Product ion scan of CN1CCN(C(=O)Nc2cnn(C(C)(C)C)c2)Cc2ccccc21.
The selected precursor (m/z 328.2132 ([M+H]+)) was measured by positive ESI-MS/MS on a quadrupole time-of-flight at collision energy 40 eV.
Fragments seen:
82.0401 2
110.0352 100
120.0810 15
131.0735 11
134.0968 21
146.0970 75
153.0772 8
163.1236 31
189.1031 6
CCS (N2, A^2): 184.8
